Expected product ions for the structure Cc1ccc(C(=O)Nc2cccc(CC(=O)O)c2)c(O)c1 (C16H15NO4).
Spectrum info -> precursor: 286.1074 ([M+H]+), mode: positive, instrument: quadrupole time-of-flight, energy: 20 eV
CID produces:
peak_list = {106.066: 5, 132.045: 4, 135.044: 13, 152.071: 4, 240.103: 100, 286.108: 10}
Ion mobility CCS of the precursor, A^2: 166.5
